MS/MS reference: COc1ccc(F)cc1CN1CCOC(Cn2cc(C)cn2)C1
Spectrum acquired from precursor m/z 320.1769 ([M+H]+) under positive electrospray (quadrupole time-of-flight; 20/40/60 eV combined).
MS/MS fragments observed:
major: 109.0457, 139.0562, 320.1774
moderate: 83.0296, 111.0610
minor: 91.0550, 121.0769, 139.0880
CCS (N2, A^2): 173.7
